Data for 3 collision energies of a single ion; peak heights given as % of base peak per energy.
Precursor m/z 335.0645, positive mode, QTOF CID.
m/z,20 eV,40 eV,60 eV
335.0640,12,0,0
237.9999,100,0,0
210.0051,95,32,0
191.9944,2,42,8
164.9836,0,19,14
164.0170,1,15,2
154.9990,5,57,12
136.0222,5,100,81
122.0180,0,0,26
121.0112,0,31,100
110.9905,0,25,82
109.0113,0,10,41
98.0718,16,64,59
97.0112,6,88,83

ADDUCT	[M+H]+
FRAGMENTS	237.9999 C10H8NO2S2+, 210.0051 C9H8NOS2+, 191.9944 C9H6NS2+, 164.0170 C8H6NOS+, 136.0222 C7H6NS+, 110.9905 C5H3OS+, 98.0718 C4H8N3+
FORMULA	C14H14N4O2S2
NAME	N-(3-methyl-1H-pyrazol-5-yl)-2-({[5-(thiophen-2-yl)-1,2-oxazol-3-yl]methyl}sulfanyl)acetamide
SMILES	Cc1cc(NC(=O)CSCc2cc(-c3cccs3)on2)[nH]n1
